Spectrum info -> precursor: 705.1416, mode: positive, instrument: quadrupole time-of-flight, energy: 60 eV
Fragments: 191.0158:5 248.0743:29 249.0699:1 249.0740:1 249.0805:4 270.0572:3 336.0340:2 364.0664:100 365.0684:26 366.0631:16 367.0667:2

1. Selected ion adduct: [2M+Na]+
2. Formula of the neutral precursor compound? C15H19NO4S2
3. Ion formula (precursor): C30H38N2NaO8S4+
4. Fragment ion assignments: 191.0158 C10H7O2S+
5. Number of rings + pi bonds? 7
6. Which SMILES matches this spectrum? CCS(=O)(=O)CC(C)NC(=O)c1ccc(-c2ccc(C)o2)s1
